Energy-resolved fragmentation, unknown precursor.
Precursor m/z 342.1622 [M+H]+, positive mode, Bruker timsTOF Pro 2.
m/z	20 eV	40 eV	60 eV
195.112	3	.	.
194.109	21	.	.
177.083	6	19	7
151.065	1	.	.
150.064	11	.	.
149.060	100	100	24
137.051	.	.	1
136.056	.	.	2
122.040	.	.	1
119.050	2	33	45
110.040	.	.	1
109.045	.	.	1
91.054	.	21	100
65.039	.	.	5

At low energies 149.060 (C9H9O2+) dominates the spectrum; 91.054 (C7H7+) does so at high energies.
- Can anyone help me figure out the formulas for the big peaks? 194.109 C10H13FN3+, 177.083 C10H10FN2+, 149.060 C9H9O2+, 119.050 C8H7O+, 91.054 C7H7+
- Formula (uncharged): C19H20FN3O2
- SMILES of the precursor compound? CCn1c(CNC(C)c2ccc3c(c2)OCO3)nc2cc(F)ccc21
